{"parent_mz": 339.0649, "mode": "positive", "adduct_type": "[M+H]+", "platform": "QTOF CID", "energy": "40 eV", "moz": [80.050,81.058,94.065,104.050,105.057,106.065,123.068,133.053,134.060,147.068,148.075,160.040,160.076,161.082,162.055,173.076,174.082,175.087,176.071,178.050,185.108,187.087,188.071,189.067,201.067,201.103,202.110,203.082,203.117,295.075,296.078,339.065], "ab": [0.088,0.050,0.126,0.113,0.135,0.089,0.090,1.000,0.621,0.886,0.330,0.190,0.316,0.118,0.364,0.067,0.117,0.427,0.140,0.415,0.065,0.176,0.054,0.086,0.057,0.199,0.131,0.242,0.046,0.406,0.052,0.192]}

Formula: C14H14N2O6S
Smiles: Cc1ccc2oc(C(=O)N3CCS(=O)(=O)CC3C(=O)O)cc2n1
